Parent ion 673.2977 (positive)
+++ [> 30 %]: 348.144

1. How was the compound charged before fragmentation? [2M+Na]+
2. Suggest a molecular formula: C17H19N5O2
3. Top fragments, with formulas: 348.144 C17H19N5NaO2+
4. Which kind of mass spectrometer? Bruker timsTOF Pro 2
5. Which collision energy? 20 eV
6. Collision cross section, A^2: 246.0
